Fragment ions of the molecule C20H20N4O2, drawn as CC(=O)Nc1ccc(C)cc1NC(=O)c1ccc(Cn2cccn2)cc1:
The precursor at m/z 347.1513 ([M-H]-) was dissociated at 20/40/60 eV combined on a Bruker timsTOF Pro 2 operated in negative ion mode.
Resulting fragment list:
#M/Z|int|assignment
67.030|3|C3H3N2-
132.033|3|
147.057|42|C8H7N2O-
157.077|5|C10H9N2-
220.101|3|C15H12N2-
259.124|3|
287.131|26|C18H15N4-
305.141|80|C18H17N4O-
347.151|100|C20H19N4O2-
